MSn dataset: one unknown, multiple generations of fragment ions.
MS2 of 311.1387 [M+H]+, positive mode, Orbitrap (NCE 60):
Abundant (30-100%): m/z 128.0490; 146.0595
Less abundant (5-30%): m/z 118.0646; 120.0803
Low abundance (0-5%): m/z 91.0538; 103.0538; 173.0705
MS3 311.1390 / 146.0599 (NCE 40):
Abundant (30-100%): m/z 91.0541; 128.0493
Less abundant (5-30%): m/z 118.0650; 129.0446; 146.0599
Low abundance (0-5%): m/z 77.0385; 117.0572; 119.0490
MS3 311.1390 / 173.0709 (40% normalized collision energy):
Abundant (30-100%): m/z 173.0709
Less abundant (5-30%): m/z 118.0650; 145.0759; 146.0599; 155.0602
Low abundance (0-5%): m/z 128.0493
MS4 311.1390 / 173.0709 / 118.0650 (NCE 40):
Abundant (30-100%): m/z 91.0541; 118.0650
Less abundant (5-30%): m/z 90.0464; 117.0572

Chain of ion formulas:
C18H19N2O3+, minus C9H11NO2 gives C9H8NO+
C18H19N2O3+, minus C8H10O2 gives C10H9N2O+, minus C2HNO gives C8H8N+
Q: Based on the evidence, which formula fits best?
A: C18H18N2O3
Q: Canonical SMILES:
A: O=C(O)C(Cc1ccccc1)NC(=O)N1CCc2ccccc21
